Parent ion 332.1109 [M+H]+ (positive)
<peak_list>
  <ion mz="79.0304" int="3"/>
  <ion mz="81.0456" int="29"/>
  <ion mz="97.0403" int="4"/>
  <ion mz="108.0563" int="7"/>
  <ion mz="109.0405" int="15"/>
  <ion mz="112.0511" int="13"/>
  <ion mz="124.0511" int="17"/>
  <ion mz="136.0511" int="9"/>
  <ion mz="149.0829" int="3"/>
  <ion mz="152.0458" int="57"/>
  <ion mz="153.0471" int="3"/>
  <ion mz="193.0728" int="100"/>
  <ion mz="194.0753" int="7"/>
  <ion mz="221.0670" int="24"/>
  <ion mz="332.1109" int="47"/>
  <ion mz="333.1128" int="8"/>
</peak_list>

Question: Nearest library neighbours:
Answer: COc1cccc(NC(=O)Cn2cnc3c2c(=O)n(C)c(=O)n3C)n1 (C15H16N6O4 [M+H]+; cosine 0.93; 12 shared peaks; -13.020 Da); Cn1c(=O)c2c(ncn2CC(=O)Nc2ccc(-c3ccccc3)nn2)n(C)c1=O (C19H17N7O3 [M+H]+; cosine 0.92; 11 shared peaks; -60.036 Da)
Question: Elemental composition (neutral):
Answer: C13H13N7O4
Question: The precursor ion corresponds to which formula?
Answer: C13H14N7O4+
Question: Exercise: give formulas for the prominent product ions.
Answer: 193.0728 C8H9N4O2+, 152.0458 C6H6N3O2+, 81.0456 C4H5N2+
Question: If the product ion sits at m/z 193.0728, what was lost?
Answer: C5H5N3O2
Question: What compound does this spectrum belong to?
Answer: 2-(1,3-dimethyl-2,6-dioxo-2,3,6,7-tetrahydro-1H-purin-7-yl)-N-(6-hydroxypyridazin-3-yl)acetamide
Question: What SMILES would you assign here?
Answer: Cn1c(=O)c2c(ncn2CC(=O)Nc2ccc(O)nn2)n(C)c1=O
Question: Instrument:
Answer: Bruker timsTOF Pro 2
Question: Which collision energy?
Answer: stepped 20/40/60 eV
Question: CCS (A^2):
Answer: 174.7
